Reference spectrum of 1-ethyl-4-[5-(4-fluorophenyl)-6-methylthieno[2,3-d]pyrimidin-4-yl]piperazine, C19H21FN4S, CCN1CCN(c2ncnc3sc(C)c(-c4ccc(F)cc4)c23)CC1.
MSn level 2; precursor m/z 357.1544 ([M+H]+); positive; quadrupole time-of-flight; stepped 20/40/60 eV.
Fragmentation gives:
strong (>30%): 286.081 357.153
medium (5-30%): 98.099 152.052 189.017 215.080 225.071 225.077 244.046 287.068 287.076 287.092 288.073 288.077 312.095
weak (<5%): 113.107 210.059 243.032 245.058
CCS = 183.3
